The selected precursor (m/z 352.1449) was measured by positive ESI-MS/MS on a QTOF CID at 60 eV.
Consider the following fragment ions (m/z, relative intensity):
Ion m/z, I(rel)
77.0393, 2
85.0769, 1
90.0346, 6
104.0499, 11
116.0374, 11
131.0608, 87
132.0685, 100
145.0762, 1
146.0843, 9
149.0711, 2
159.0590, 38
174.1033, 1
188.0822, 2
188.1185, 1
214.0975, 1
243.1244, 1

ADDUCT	[M+H]+
NEUTRAL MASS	351.1365
PRECURSOR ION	C15H22N5O3S+
FRAGMENTS	159.0590 C6H11N2OS+; 132.0685 C8H8N2+; 131.0608 C8H7N2+; 116.0374 C7H4N2+
DIAGNOSTIC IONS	77.0393 = phenyl
FORMULA	C15H21N5O3S
RDBE	8
GROUPS	amide, sulfonamide, benzene ring, piperazine, imidazole
SMILES	CN(C)S(=O)(=O)N1CCN(C(=O)c2ccc3c(c2)ncn3C)CC1
